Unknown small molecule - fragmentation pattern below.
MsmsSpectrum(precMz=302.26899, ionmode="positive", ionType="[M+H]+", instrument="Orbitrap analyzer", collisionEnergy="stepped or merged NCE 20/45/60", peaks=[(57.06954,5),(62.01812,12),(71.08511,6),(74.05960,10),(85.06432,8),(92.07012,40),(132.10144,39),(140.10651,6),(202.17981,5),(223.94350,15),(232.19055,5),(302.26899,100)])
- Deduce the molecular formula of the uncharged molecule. C17H35NO3
- Propose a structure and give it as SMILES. CCC(C)(C)OCC(O)CN1C(C)(C)CC(O)CC1(C)C
